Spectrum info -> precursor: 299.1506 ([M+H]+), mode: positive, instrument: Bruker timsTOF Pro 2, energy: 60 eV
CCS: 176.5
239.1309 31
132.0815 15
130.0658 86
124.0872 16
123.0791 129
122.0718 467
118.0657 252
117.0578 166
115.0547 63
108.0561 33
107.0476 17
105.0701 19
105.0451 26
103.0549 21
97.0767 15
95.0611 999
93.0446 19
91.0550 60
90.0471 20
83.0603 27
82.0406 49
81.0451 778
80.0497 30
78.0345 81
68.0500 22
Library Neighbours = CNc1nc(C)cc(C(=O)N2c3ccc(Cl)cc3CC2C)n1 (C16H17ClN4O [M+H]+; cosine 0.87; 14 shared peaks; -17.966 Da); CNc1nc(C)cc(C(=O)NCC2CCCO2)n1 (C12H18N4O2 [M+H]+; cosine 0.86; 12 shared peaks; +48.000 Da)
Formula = C16H18N4O2
Diagnostic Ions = 91.0550 = benzyl/tropylium
Rdbe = 10
Smiles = CNc1nc(C)cc(C(=O)N2CC(CO)c3ccccc32)n1
